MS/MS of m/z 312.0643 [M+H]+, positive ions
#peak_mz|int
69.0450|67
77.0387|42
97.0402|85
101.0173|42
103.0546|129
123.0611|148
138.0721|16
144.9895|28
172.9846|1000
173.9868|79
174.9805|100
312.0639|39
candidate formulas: C13H14FN3OS2 (+2.5 ppm), C18H11F2NS (-3.2 ppm), C10H12F3N3O3S (+6.0 ppm), C7H17Cl2F2N5S (+6.6 ppm); 66 CHNOPSFCl formulas within 10 ppm
formula: C13H14FN3OS2
precursor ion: C13H15FN3OS2+
fragments: 172.9846 C5H5N2OS2+; 123.0611 C8H8F+; 103.0546 C8H7+; 101.0173 C3H5N2S+; 77.0387 C6H5+
name: N-[2-(2-fluorophenyl)ethyl]-2-[(5-methyl-1,3,4-thiadiazol-2-yl)sulfanyl]acetamide
smiles: Cc1nnc(SCC(=O)NCCc2ccccc2F)s1
instrument: Bruker timsTOF Pro 2
collision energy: 20/40/60 eV combined
ccs: 167.5
